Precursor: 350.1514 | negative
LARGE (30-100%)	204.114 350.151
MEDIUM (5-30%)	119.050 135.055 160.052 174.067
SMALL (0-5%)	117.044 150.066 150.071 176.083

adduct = [M-H]-
formula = C20H21N3O3
fragments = 204.114 C11H14N3O-; 176.083 C9H10N3O-; 174.067 C9H8N3O-; 160.052 C8H6N3O-; 135.055 C7H7N2O-; 119.050 C8H7O-; 117.044 C7H5N2-
smiles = NC(=O)c1ccc(N2CCCC2)c(NC(=O)C2Cc3ccccc3O2)c1
instrument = Bruker timsTOF Pro 2
collision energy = 20/40/60 eV combined
ccs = 188.4
